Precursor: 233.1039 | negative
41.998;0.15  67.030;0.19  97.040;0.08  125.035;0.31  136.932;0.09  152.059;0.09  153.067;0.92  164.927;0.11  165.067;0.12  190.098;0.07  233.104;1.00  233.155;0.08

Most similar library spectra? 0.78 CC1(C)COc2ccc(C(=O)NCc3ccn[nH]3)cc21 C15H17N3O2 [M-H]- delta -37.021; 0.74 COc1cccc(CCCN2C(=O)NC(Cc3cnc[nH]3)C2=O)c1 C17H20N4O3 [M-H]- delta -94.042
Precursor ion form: [M-H]-
Formula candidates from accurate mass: C11H22OS2 (-0.1 ppm), C6H15ClN8 (+1.5 ppm), C11H14N4O2 (-2.1 ppm), C6H14F4N4O (+3.4 ppm), C10H18O6 (+3.6 ppm)
Which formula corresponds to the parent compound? C11H14N4O2
Main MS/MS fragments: 190.098 C10H12N3O-, 165.067 C8H9N2O2-, 153.067 C7H9N2O2-, 152.059 C7H8N2O2-, 125.035 C5H5N2O2-, 97.040 C4H5N2O-, 67.030 C3H3N2-, 41.998 CNO-
Superclass/class: Carboxylic acids and derivatives / Amino acids, peptides, and analogues
Name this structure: Cyclo(his-pro)
Inferred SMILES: O=C1NC(Cc2cnc[nH]2)C(=O)N2CCCC12
Which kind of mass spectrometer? Orbitrap ID-X
CE: NCE 20/30/60 merged
